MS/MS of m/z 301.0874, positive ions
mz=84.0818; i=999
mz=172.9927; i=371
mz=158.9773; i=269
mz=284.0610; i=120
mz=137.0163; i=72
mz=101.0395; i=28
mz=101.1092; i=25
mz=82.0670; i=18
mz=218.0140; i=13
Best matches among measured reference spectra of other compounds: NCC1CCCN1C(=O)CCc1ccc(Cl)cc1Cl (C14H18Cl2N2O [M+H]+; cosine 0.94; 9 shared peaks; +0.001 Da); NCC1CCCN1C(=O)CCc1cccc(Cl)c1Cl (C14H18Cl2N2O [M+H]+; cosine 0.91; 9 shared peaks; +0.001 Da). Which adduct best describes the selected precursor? [M+H]+. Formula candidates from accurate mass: C14H18Cl2N2O (+1.7 ppm), C13H18ClN2O2P (+2.3 ppm), C7H11F3N6O4 (+2.5 ppm), C14H14F2O5 (-2.7 ppm), C11H18ClFO6 (+8.4 ppm); 57 CHNOPSFCl formulas within 10 ppm. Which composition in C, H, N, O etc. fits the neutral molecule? C14H18Cl2N2O. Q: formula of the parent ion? C14H19Cl2N2O+. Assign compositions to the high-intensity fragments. 284.0610 C14H16Cl2NO+, 172.9927 C8H7Cl2+, 158.9773 C7H5Cl2+, 137.0163 C8H6Cl+, 84.0818 C5H10N+. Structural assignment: O=C(CCc1ccc(Cl)cc1Cl)NC1CCCNC1. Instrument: Bruker timsTOF Pro 2. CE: 40 eV. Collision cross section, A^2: 166.7.
